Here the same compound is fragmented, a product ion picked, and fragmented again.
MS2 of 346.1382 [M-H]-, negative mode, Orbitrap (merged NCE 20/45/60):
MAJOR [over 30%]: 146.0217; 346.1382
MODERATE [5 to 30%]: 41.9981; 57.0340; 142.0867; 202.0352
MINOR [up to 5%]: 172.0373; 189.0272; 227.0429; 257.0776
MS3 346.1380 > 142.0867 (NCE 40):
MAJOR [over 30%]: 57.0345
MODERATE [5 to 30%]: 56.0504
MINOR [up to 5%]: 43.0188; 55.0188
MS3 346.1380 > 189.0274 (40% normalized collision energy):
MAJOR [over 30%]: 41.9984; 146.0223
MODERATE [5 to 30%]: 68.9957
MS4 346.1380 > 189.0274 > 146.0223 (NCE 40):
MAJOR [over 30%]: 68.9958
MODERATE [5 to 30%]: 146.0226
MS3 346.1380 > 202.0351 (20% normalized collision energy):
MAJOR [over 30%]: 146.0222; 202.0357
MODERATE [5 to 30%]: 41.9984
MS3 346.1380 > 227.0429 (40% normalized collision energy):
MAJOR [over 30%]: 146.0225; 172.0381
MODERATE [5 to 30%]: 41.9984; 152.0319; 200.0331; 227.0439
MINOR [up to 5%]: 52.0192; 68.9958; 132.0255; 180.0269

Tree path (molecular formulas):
C15H19F3N3O3- -(C8H7F3N2O)-> C7H12NO2-
C15H19F3N3O3- -(C5H16FNO3)-> C10H3F2N2-
C15H19F3N3O3- -(C4H15FNO3)-> C11H4F2N2-
formula	C15H20F3N3O3
smiles	CC1COCC(CO)(CNC(=O)c2ccnc(C(F)(F)F)c2)N1C
